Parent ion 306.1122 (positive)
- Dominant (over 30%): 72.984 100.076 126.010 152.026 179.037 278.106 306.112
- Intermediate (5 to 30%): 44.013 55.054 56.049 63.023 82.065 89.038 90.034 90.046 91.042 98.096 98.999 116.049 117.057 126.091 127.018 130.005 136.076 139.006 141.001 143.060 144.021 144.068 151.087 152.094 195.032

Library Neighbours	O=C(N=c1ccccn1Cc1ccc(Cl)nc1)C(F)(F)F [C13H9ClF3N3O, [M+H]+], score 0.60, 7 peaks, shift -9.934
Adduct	[M+H]+
Formula	C14H16ClN5O
Precursor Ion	C14H17ClN5O+
Smiles	O=C1CCCCN1Cc1cn(Cc2cncc(Cl)c2)nn1
Instrument	Orbitrap ID-X, MSn scans merged into one pseudo-MS2
Collision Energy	merged NCE 20/30/40/60
